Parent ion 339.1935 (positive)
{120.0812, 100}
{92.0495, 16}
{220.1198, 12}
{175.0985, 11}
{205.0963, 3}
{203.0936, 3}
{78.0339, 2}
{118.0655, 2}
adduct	[M+H]+
neutral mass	338.1855
formula	C18H22N6O
precursor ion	C18H23N6O+
groups	amide, pyridine, pyrimidine
smiles	CCC(NC(=O)c1cc(C(C)(C)C)n2ncnc2n1)c1ccccn1
instrument	Bruker timsTOF Pro 2
collision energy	40 eV
ccs	190.1
